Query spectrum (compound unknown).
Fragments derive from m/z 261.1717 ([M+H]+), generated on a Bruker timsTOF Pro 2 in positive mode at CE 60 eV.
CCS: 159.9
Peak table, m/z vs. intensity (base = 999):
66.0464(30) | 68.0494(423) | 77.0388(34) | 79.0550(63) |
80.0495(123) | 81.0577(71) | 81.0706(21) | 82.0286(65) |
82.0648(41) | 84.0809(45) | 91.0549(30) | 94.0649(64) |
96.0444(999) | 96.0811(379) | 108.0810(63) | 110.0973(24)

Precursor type [M+H]+; M(neutral) = 261.1717 - 1.0073 = 260.1644 Da.
Formula: C14H20N4O, +2.7 ppm, RDBE 7 (one of 8 candidates at 10 ppm).
The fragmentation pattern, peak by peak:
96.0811 C6H10N+, loss of C8H11N3O
96.0444 C5H6NO+, loss of C9H15N3
94.0649 C6H8N+, loss of C8H13N3O
82.0286 C4H4NO+, loss of C10H17N3
81.0577 C5H7N+, loss of C9H14N3O
80.0495 C5H6N+, loss of C9H15N3O
68.0494 C4H6N+, loss of C10H15N3O
Which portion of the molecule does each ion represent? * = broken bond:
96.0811 *CC1CCCN1C*
96.0444 *Cc1cc(C)no1
94.0649 *CC1CCCN1C*
82.0286 *c1cc(C)no1
Confirmed: Cc1cnn(CC2CCCN2Cc2cc(C)no2)c1 (C14H20N4O).
